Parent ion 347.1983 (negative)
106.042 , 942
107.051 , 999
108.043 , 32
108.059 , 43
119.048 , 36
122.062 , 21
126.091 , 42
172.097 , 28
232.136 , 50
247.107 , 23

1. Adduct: [M-H]-
2. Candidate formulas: C19H28N2O4 (+1.9 ppm), C17H33O5P (-2.8 ppm), C18H33ClO4 (-3.3 ppm); 31 CHNOPSFCl formulas within 10 ppm
3. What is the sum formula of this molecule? C19H28N2O4
4. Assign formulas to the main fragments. 232.136 C14H18NO2-, 126.091 C7H12NO-, 108.059 C7H8O-, 107.051 C7H7O-, 106.042 C7H6O-
5. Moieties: amide, phenol, alcohol, tertiary amine, benzene ring, morpholine
6. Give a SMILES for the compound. O=C(CN(Cc1cccc(O)c1)C1CCC(O)CC1)N1CCOCC1
7. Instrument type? Bruker timsTOF Pro 2
8. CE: 40 eV
9. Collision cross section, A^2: 186.8
